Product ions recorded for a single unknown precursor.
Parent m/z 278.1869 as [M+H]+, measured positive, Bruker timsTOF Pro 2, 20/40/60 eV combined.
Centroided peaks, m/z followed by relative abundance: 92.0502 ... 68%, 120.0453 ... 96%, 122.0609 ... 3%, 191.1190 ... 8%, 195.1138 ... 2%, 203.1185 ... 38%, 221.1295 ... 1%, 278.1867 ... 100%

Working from [M+H]+: M = 278.1869 - 1.0073 = 277.1796 Da.
Even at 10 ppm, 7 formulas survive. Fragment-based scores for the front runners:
C15H23N3O2 +2.2 ppm, 100%
C13H28NO3P -3.8 ppm, 5%
C10H24ClN7 +5.2 ppm, 51%
C8H20FN9O +7.7 ppm, 23%
Chosen: C15H23N3O2. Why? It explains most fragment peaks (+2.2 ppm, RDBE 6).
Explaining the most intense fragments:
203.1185 C12H15N2O+, loss of C3H9NO
191.1190 C11H15N2O+, loss of C4H9NO
122.0609 C7H8NO+, loss of C8H16N2O
120.0453 C7H6NO+, loss of C8H18N2O
92.0502 C6H6N+, loss of C9H18N2O2
Interpreted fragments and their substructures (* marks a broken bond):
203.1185 *C1CCN(C(=O)c2cccnc2C)CC1
191.1190 *CCN(CC*)C(=O)c1cccnc1C
122.0609 *C(=O)c1cccnc1C
120.0453 *C(=O)c1cccnc1C
Verdict: 3-{[1-(2-methylpyridine-3-carbonyl)piperidin-4-yl]oxy}propan-1-amine, formula C15H23N3O2, SMILES C1CN(C(=O)c2cccnc2C)CCC1OCCCN.
